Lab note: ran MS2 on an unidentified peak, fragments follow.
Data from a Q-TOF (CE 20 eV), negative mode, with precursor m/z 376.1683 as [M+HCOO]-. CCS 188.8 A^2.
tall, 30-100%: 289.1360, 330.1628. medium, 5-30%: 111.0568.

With [M+HCOO]- as the ion type, we get M = 376.1683 - 44.9982 = 331.1701.
Formula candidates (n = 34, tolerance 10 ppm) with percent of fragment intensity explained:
C18H22FN3O2 +1.5 ppm, 100%
C10H21N9O4 -4.7 ppm, 100%
C21H21N3O +4.9 ppm, 100%
C13H20F3N7 -9.5 ppm, 100%
On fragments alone C18H22FN3O2 and C10H21N9O4 are a draw. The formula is C18H22FN3O2 (+1.5 ppm, RDBE 9).
MS2 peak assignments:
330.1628 C18H21FN3O2-, loss of formic acid from the adduct (CH2O2)
289.1360 C16H18FN2O2-, loss of C3H5NO2
111.0568 C5H7N2O-, loss of C14H16FNO3
Proposed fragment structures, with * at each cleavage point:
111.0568 *Nc1c(C)noc1C
Spectrum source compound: Cc1noc(C)c1NC(=O)NC1(C(C)(C)c2ccc(F)cc2)CC1, C18H22FN3O2.
